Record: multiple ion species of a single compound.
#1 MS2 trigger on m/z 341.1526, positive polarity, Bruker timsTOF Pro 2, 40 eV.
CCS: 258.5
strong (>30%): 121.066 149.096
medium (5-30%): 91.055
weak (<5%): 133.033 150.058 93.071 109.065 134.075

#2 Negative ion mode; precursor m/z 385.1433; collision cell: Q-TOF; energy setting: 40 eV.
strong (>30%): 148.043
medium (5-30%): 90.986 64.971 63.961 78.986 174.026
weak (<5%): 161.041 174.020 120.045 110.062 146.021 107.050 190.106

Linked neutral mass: 340.1453 from 341.1526 as [M+H]+; 340.1451 from 385.1433 as [M+HCOO]-
{"formula": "C16H24N2O4S", "fragments": "from the [M+HCOO]- precursor, 148.043 C5H10NO2S-; 90.986 C2H3O2S-; 78.986 CH3O2S-; 64.971 HO2S-; 63.961 O2S-", "smiles": "CCC(NC(=O)NCC1CCS(=O)(=O)C1)c1ccc(OC)cc1"}
